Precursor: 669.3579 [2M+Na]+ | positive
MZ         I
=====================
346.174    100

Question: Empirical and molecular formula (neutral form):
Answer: C16H25N3O4
Question: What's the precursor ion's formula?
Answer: C32H50N6NaO8+
Question: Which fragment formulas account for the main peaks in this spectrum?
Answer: 346.174 C16H25N3NaO4+
Question: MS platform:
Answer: Bruker timsTOF Pro 2
Question: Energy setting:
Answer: 20 eV
Question: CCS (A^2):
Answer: 258.0
